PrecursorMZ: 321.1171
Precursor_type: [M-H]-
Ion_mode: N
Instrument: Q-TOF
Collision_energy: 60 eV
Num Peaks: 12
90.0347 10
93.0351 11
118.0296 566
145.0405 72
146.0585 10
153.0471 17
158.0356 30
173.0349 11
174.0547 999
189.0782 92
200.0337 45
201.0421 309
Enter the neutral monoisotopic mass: 322.1241. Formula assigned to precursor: C15H15F2N4O2-. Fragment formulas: 201.0421 C9H5N4O2-; 189.0782 C9H9N4O-; 158.0356 C8H4N3O-; 145.0405 C8H5N2O-. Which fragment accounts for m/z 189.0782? C9H9N4O-. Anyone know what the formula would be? C15H16F2N4O2. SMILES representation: COc1ccccc1-c1nnc(NC(=O)C2CCC(F)(F)C2)[nH]1.
